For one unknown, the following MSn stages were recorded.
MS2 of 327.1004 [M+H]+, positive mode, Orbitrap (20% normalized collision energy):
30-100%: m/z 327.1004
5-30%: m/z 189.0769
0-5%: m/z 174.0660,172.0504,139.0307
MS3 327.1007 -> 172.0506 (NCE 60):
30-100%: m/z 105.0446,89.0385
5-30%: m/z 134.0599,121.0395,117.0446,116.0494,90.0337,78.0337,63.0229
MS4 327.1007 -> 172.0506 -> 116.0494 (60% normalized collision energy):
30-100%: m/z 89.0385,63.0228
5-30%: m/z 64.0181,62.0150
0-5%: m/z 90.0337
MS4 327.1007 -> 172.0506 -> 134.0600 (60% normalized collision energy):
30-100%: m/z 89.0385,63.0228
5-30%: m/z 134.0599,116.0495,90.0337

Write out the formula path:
C17H16ClN4O+ -(C8H10ClN)-> C9H6N3O+ -(CN2O)-> C8H6N+
Formula	C17H15ClN4O
Smiles	CC(NC(=O)c1cn[nH]c1-c1cccnc1)c1ccc(Cl)cc1
